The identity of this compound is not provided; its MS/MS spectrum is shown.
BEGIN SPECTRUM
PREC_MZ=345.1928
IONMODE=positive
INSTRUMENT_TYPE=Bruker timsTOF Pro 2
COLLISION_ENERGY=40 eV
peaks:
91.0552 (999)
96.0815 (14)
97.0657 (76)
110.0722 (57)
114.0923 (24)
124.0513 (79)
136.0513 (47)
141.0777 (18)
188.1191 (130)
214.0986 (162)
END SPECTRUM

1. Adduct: [M+H]+
2. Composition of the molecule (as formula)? C18H24N4O3
3. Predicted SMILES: Cc1cc(NC(=O)NCC2(O)CCOCC2)n(Cc2ccccc2)n1
